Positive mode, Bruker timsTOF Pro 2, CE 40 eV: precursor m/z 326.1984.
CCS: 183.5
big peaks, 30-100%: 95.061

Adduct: [M+H-H2O]+
Which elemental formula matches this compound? C18H25N5O2
Parent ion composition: C18H24N5O+
Which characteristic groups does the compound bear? tertiary amine, urea, pyridine, piperidine
Annotated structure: Cc1noc(C)c1CNC(=O)NC1CCN(Cc2ccccn2)CC1
